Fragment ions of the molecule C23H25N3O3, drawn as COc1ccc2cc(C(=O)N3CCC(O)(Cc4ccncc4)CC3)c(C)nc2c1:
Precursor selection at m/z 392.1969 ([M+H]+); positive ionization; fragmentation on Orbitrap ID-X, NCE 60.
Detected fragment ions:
mz_values = { 202.0866,200.0709,190.0865,174.0917,172.0759,159.0680,157.0523,145.0649,94.0651 };
intensity_values = { 15,45,3,2,100,3,5,6,59 };
ion = ["C12H12NO2+","C12H10NO2+","C11H12NO2+","C11H12NO+","C11H10NO+","C10H9NO+","C10H7NO+","C10H9O+","C6H8N+"]
